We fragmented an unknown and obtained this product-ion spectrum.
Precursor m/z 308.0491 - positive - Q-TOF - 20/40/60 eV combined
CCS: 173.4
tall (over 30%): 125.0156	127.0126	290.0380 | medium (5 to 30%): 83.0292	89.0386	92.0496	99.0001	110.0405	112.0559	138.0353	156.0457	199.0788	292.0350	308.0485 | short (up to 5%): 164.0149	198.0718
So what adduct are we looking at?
[M+H]+
Which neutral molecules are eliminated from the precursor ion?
H2O (water) to 290.0380
Formula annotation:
C15H11ClFNO3
Give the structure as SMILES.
O=C(Cc1cccc(Cl)c1)Nc1ccc(F)c(C(=O)O)c1
